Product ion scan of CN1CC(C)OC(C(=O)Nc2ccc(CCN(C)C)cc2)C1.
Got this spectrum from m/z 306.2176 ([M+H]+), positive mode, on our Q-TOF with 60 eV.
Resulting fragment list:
strong (>30%): 86.097 [C5H12N+] 103.055 [C8H7+] 114.092 [C6H12NO+] 120.082 [C8H10N+]
medium (5-30%): 77.039 [C6H5+] 93.058 [C6H7N+] 118.066 [C8H8N+]
Collision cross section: 186.1
